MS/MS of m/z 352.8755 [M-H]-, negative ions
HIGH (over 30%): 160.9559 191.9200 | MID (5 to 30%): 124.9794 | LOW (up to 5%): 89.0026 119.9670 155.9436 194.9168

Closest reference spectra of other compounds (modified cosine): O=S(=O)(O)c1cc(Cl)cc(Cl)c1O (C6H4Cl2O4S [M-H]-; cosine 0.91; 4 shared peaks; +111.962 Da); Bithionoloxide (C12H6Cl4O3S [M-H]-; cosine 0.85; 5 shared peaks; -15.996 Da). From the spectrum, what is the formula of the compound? C12H6Cl4O2S. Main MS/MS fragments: 191.9200 C6H2Cl2OS-; 160.9559 C6H3Cl2O-; 124.9794 C6H2ClO-. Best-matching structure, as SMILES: Oc1c(Cl)cc(Cl)cc1Sc1cc(Cl)cc(Cl)c1O. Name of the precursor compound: bithionol. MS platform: Orbitrap ID-X. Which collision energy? NCE 60.
